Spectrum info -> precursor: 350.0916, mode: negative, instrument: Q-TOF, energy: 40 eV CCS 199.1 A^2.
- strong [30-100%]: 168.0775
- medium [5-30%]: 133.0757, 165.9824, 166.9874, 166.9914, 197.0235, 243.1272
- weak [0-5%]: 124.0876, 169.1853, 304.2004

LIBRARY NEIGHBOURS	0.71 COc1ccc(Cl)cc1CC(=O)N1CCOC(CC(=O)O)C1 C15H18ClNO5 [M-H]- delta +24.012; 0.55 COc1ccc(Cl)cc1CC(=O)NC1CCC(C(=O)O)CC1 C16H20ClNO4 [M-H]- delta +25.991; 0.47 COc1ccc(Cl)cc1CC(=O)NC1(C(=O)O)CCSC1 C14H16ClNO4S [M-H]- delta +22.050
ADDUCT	[M-H]-
FORMULA	C16H18ClN3O4
SMILES	COc1ccc(Cl)cc1CC(=O)N1CCC(c2n[nH]c(=O)o2)CC1
NAME	5-{1-[2-(5-chloro-2-methoxyphenyl)acetyl]piperidin-4-yl}-2,3-dihydro-1,3,4-oxadiazol-2-one
